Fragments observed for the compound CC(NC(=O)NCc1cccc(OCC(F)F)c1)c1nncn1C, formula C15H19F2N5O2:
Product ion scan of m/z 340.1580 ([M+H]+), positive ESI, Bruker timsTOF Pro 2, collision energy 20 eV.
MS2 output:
84.056 36 C3H6N3+
110.072 4 C5H8N3+
127.099 100 C5H11N4+
153.078 46
340.159 58 C15H20F2N5O2+
